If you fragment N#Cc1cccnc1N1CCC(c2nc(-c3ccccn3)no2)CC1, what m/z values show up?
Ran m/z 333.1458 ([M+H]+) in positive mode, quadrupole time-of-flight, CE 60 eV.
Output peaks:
peakList:
  184.087: 18  # C11H10N3+
  183.079: 19
  182.072: 9  # C11H8N3+
  170.073: 15  # C10H8N3+
  168.068: 23  # C11H8N2+
  158.072: 43  # C9H8N3+
  157.063: 8
  145.068: 8
  144.059: 15
  132.056: 100  # C7H6N3+
  131.060: 9  # C8H7N2+
  130.041: 8  # C7H4N3+
  120.056: 16  # C6H6N3+
  105.045: 62  # C6H5N2+
  103.029: 62  # C6H3N2+
  80.050: 17  # C5H6N+
  78.034: 48  # C5H4N+
  76.018: 7  # C5H2N+
CCS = 173.3
